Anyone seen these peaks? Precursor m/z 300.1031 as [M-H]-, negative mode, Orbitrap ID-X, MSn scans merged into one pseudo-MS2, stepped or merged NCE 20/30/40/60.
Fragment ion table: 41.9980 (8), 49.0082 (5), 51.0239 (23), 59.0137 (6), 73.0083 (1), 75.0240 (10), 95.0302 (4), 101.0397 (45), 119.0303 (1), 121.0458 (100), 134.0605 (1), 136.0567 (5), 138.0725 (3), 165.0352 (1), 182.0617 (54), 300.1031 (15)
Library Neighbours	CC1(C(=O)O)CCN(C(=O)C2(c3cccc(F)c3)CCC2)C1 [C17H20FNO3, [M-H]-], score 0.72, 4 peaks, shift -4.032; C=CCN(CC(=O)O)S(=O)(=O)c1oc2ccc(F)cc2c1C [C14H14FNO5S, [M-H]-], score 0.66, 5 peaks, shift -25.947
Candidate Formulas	C20H15NO2 (+0.3 ppm), C14H21Cl2N3 (-2.9 ppm), C15H16ClN5 (+3.2 ppm), C17H16FNO3 (-3.5 ppm); 22 CHNOPSFCl formulas within 5 ppm
Formula	C17H16FNO3
Fragments	182.0617 C9H9FNO2-, 121.0458 C8H6F-, 101.0397 C8H5-, 75.0240 C6H3-, 41.9980 CNO-
Smiles	O=C(O)CC(NC(=O)Cc1ccccc1)c1cccc(F)c1
